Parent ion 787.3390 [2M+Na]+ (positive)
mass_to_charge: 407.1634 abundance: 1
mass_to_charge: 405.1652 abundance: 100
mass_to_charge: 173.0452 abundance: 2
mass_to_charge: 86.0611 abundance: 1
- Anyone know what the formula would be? C19H22N6O3
- Molecular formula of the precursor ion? C38H44N12NaO6+
- double_bond_equivalents: 12
- What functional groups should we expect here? urea; benzene ring; morpholine; pyrazole
- Predicted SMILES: CCc1cccc(NC(=O)N2CCOCC2c2noc(-c3cnn(C)c3)n2)c1
- Instrument: Bruker timsTOF Pro 2
- Energy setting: 40 eV
- Collision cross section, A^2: 272.4
